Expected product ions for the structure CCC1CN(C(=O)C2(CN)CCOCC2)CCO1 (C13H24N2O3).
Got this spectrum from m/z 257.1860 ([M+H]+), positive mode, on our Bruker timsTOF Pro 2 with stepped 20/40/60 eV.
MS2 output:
dominant [> 30 %]: m/z 116.108 [C6H14NO+]
intermediate [5–30 %]: m/z 257.187 [C13H25N2O3+], 240.160 [C13H22NO3+], 114.092 [C6H12NO+], 113.061 [C6H9O2+], 97.066 [C6H9O+]
minor [≤ 5 %]: m/z 142.087 [C7H12NO2+], 98.097 [C6H12N+], 85.066 [C5H9O+], 74.061 [C3H8NO+]
